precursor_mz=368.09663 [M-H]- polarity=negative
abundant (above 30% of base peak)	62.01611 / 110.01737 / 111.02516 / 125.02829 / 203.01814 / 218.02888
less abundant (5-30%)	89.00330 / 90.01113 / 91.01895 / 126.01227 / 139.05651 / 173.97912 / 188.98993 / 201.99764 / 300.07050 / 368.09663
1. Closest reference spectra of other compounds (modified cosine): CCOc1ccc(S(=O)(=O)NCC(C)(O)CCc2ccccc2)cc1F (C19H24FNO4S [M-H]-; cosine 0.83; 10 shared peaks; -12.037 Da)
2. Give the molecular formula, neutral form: C17H20FNO5S
3. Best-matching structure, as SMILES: CCOc1ccc(S(=O)(=O)NCC(O)(c2ccco2)C2CC2)cc1F
4. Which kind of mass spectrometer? Orbitrap ID-X, MSn scans merged into one pseudo-MS2
5. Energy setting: NCE 20/30/40/60 merged
